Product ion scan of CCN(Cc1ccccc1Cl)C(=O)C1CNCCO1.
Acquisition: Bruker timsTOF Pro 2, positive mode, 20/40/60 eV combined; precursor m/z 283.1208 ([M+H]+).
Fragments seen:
Mz 125.016 Int 1000 [C7H6Cl+]; Mz 283.121 Int 429 [C14H20ClN2O2+]; Mz 86.060 Int 216 [C4H8NO+]; Mz 89.039 Int 118 [C7H5+]; Mz 170.074 Int 81 [C9H13ClN+]; Mz 99.000 Int 52; Mz 210.069 Int 32 [C11H13ClNO+]
CCS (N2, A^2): 164.2
